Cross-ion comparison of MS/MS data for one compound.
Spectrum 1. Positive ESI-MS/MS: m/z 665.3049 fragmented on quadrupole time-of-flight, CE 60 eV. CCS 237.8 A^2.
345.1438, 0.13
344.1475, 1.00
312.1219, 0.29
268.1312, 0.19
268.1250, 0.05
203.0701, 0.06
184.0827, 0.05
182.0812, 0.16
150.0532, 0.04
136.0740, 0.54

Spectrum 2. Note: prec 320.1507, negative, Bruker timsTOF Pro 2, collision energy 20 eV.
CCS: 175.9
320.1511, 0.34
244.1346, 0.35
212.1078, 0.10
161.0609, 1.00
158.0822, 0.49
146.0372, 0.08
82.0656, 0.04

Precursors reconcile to 321.1578 from 665.3049 as [2M+Na]+; 321.1580 from 320.1507 as [M-H]-.
{"formula": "C17H23NO5", "fragments": "from the [2M+Na]+ precursor, 344.1475 C17H23NNaO5+, 268.1312 C15H19NNaO2+, 182.0812 C9H12NO3+, 150.0532 C6H9NNaO2+, 136.0740 C6H11NNaO+", "smiles": "COCC1(C(=O)O)CCCN1C(=O)CCc1ccccc1OC"}
